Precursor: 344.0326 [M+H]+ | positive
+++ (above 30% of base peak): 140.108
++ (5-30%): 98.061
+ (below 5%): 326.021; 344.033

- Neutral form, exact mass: 343.0242
- Which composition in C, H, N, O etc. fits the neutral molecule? C14H18BrNO2S
- Main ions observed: 140.108 C8H14NO+, 98.061 C5H8NO+
- Identify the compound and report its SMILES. C(CCS(=O)c1ccc(Br)cc1)C(=O)N1CCCC1
- MS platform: Bruker timsTOF Pro 2
- CE: stepped 20/40/60 eV
